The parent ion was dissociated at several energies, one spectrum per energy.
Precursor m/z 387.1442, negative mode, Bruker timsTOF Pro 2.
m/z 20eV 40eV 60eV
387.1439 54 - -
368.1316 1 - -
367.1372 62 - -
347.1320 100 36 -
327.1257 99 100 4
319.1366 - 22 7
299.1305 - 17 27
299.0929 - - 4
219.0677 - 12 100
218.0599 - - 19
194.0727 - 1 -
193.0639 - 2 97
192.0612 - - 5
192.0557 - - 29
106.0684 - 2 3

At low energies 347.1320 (C20H16FN4O-) dominates the spectrum; 219.0677 (C13H7N4-) does so at high energies.
1. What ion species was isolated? [M-H]-
2. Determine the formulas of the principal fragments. 367.1372 C20H17F2N4O-, 347.1320 C20H16FN4O-, 327.1257 C20H15N4O-, 319.1366 C19H16FN4-, 299.1305 C19H15N4-, 219.0677 C13H7N4-, 192.0557 C12H6N3-
3. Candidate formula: C20H19F3N4O
4. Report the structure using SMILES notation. O=C(Nc1ccc(-c2cn3cccnc3n2)cc1)C1CCCCC1C(F)(F)F
5. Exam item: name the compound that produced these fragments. rac-(1R,2R)-N-(4-{imidazo[1,2-a]pyrimidin-2-yl}phenyl)-2-(trifluoromethyl)cyclohexane-1-carboxamide
